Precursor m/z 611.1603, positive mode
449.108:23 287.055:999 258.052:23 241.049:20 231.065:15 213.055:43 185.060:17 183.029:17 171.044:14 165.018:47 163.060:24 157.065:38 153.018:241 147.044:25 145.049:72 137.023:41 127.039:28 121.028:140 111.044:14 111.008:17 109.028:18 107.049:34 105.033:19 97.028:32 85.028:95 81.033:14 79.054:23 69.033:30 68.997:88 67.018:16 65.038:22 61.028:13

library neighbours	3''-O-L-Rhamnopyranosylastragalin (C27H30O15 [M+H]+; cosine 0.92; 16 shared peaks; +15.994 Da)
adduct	[M+H]+
formula	C27H30O16
fragments	287.055 C15H11O6+, 165.018 C8H5O4+, 153.018 C7H5O4+, 145.049 C6H9O4+, 137.023 C7H5O3+, 97.028 C5H5O2+, 85.028 C4H5O2+, 68.997 C3HO2+
diagnostic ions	153.018 = flavonoid A-ring RDA ion (1,3A+)
rdbe	13
class	Phenylpropanoids and polyketides / Flavonoids
smiles	O=c1c(OC2OC(COC3OC(CO)C(O)C(O)C3O)C(O)C(O)C2O)c(-c2ccc(O)cc2)oc2cc(O)cc(O)c12
name	Kaempferol 3-O-gentiobioside
reported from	Senna alata, Tribulus terrestris, Meconopsis horridula, Meconopsis grandis and 4 more
instrument	Orbitrap ID-X, MSn scans merged into one pseudo-MS2
collision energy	merged NCE 15/20/40/60
